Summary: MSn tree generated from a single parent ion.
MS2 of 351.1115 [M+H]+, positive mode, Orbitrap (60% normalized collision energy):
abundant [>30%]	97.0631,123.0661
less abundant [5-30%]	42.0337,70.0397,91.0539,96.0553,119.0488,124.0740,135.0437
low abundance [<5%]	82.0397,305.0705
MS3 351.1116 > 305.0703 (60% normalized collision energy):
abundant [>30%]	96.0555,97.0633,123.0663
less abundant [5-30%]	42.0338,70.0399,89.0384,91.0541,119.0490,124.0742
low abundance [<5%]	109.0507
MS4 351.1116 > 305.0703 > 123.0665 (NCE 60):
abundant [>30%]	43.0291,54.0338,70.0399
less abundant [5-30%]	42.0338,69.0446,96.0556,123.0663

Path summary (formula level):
C15H19N4O4S+ -(C2H6O)-> C13H13N4O3S+ -(C8H6O3S)-> C5H7N4+
Formula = C15H18N4O4S
Smiles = CCOC(=O)c1cc(S(=O)(=O)N2CCn3cnnc3C2)ccc1C
Name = ethyl 2-methyl-5-{5H,6H,7H,8H-[1,2,4]triazolo[4,3-a]pyrazine-7-sulfonyl}benzoate
